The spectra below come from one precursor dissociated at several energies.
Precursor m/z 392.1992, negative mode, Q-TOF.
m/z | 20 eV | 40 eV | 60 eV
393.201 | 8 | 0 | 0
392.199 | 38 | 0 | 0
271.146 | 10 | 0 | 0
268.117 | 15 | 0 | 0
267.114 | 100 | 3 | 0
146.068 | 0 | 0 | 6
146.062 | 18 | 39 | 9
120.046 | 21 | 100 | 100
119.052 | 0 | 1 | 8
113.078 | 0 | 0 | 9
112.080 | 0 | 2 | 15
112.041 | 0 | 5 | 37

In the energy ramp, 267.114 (C16H15N2O2-) starts as the base peak and 120.046 (C7H6NO-) ends as it.
{"adduct": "[M-H]-", "fragments": "267.114 C16H15N2O2-, 146.062 C9H8NO-, 120.046 C7H6NO-, 112.080 C6H10NO-, 112.041 C5H6NO2-", "formula": "C23H27N3O3", "smiles": "O=C(CC(NC(=O)c1ccccc1)c1ccccc1)NCCC(=O)N1CCCC1"}
